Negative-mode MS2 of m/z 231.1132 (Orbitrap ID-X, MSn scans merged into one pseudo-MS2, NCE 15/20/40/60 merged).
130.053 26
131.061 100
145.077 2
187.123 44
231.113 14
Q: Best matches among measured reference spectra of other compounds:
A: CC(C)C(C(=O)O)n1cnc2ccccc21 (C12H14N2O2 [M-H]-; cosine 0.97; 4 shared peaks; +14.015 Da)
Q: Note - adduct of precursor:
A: [M-H]-
Q: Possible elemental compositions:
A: C8H17ClN6 (+0.7 ppm), C8H16F4N2O (+2.6 ppm), C13H16N2O2 (-3.0 ppm); 4 CHNOPSFCl formulas within 5 ppm
Q: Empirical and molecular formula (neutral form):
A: C13H16N2O2
Q: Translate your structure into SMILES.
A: Cc1nc2ccccc2n1C(C(=O)O)C(C)C
Q: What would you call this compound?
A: 3-methyl-2-(2-methyl-1H-1,3-benzodiazol-1-yl)butanoic acid
